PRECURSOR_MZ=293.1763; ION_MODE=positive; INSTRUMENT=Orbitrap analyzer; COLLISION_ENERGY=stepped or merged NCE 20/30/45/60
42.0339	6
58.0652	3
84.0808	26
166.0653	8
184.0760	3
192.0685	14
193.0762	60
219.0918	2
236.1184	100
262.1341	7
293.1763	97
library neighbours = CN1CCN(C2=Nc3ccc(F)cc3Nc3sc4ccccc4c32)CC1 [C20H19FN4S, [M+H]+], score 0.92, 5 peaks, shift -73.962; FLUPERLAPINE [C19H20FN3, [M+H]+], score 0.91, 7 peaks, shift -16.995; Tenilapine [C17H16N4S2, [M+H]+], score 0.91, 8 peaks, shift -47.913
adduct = [M+H]+
candidate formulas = C18H20N4 (+0.8 ppm), C15H29FS2 (-1.5 ppm), C15H21FN4O (-3.1 ppm); 7 CHNOPSFCl formulas within 5 ppm
formula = C18H20N4
class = Benzodiazepines / Dibenzodiazepines
groups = tertiary amine, aniline nitrogen, benzene ring, piperazine
smiles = CN1CCN(C2=Nc3ccccc3Nc3ccccc32)CC1
name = Deschloroclozapine
